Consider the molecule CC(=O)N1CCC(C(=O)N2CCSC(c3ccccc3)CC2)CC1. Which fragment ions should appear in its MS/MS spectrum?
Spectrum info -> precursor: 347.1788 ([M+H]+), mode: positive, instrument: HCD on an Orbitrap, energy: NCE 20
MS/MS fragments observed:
**+++, 30-100%** 117.0698 [C9H9+]; 347.1784 [C19H27N2O2S+]
**++, 5-30%** 112.0756 [C6H10NO+]; 154.0861 [C8H12NO2+]; 243.1162 [C11H19N2O2S+]
**+, 0-5%** 126.0913 [C7H12NO+]
